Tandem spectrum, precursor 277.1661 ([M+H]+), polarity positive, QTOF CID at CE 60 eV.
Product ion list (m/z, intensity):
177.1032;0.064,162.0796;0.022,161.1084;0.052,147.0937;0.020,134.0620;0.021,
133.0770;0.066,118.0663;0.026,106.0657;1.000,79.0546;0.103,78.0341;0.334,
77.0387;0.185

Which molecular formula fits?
C14H20N4O2
Structure, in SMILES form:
CCc1cccnc1C(=O)N1CCCN(C(N)=O)CC1
